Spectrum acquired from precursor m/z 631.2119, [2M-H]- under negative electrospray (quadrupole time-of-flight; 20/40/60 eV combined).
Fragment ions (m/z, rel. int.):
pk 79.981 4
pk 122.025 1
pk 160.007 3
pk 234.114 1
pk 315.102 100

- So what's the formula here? C13H20N2O5S
- Which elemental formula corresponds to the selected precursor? C26H39N4O10S2-
- Major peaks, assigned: 160.007 C5H6NO3S-; 79.981 H2NO2S-
- Give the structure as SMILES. CCC1(NC(=O)c2cc(S(N)(=O)=O)c(C)o2)CCOCC1
